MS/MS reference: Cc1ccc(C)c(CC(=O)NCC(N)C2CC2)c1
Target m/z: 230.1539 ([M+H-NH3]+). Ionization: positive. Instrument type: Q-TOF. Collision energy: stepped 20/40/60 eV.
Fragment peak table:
67.055 = 66 C5H7+, 77.039 = 88 C6H5+, 84.081 = 158 C5H10N+, 91.055 = 290 C7H7+
117.071 = 76 C9H9+, 119.086 = 999 C9H11+, 148.112 = 70 C10H14N+, 230.155 = 321 C15H20NO+
CCS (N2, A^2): 154.3
